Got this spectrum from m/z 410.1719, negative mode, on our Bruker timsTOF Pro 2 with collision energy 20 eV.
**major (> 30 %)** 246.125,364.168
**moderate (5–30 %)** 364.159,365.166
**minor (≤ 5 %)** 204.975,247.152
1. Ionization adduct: [M+HCOO]-
2. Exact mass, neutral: 365.1739
3. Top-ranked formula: C21H23N3O3
4. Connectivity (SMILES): NC(=O)c1ccc(CNC(=O)C2CCCN2C(=O)Cc2ccccc2)cc1
